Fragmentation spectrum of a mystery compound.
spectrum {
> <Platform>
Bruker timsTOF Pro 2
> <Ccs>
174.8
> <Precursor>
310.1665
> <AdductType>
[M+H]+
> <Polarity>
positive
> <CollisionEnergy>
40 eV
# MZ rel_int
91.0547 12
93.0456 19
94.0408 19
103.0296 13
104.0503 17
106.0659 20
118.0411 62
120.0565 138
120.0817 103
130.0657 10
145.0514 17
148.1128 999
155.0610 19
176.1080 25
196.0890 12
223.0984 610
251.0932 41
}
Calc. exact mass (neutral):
309.1590
Precursor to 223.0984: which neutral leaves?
C4H9NO
What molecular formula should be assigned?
C17H19N5O
Functional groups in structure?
amide, tertiary amine, benzene ring, pyrazole, pyrimidine
Deduced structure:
CCN(C)C(C(=O)Nc1ccnc2ccnn12)c1ccccc1
Compound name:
2-[ethyl(methyl)amino]-2-phenyl-N-{pyrazolo[1,5-a]pyrimidin-7-yl}acetamide
